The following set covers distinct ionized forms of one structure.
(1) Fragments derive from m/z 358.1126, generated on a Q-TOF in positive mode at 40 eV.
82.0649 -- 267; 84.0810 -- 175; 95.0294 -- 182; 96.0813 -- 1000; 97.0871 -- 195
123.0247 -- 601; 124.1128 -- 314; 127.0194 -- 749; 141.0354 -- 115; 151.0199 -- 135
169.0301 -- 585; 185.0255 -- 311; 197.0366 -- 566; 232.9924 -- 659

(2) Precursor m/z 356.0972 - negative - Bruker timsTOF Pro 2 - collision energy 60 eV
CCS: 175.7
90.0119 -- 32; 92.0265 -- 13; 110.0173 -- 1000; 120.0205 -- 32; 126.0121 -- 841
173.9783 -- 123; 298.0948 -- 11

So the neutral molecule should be 357.1053 from 358.1126 as [M+H]+; 357.1045 from 356.0972 as [M-H]-.
Q: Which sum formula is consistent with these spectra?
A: C16H20FNO5S
Q: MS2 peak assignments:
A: from the [M+H]+ precursor, 232.9924 C8H6FO5S+, 169.0301 C8H6FO3+, 124.1128 C8H14N+, 123.0247 C7H4FO+, 96.0813 C6H10N+
Q: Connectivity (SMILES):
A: O=C(O)COc1ccc(S(=O)(=O)N2CCCC(C3CC3)C2)cc1F
